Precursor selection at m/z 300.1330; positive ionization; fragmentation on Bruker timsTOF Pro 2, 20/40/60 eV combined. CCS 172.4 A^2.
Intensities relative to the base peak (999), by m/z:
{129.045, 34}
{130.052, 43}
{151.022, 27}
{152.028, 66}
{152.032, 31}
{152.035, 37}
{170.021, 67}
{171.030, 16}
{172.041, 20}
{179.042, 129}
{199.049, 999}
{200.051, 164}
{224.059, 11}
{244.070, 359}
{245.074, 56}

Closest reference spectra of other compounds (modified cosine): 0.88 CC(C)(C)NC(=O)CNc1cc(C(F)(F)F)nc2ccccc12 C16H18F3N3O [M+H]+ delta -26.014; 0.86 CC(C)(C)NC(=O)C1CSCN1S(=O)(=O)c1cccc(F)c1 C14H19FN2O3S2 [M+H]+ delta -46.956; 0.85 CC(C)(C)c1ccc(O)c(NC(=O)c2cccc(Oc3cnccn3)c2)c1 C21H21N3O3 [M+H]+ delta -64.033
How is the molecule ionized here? [M+H]+
What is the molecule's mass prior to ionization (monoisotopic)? 299.1245
Predicted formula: C14H16F3N3O
Precursor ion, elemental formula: C14H17F3N3O+
What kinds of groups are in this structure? amide; aniline nitrogen; nitrile; benzene ring; trifluoromethyl
Best-matching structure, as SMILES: CC(C)(C)NC(=O)CNc1ccc(C#N)c(C(F)(F)F)c1
